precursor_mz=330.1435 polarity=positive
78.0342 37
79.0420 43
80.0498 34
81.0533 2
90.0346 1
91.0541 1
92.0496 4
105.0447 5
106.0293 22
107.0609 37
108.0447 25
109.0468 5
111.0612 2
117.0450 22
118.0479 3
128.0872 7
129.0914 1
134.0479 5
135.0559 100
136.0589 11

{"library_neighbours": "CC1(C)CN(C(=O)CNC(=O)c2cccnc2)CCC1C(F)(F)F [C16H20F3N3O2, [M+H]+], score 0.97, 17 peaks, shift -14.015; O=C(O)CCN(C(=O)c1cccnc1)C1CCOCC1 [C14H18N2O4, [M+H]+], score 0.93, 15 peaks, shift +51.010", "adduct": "[M+H]+", "neutral_mass": "329.1351", "formula": "C15H18F3N3O2", "smiles": "CC1(C)C(C(F)(F)F)CCN1C(=O)CNC(=O)c1cccnc1", "instrument": "Bruker timsTOF Pro 2", "collision_energy": "60 eV", "ccs": "184.7"}
